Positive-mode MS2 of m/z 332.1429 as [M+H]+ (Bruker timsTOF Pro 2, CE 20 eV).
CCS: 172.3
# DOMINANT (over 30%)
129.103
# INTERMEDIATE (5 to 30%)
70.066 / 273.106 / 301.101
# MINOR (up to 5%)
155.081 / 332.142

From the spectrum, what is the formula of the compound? C17H21N3O2S. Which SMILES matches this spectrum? CNC(=O)C1CCCN1C(=O)NCCc1csc2ccccc12.
